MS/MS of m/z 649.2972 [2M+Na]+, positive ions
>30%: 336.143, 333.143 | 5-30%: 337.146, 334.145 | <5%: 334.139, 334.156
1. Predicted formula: C16H19N5O2
2. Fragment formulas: 336.143 C16H19N5NaO2+
3. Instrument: Bruker timsTOF Pro 2
4. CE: 40 eV
5. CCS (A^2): 250.7
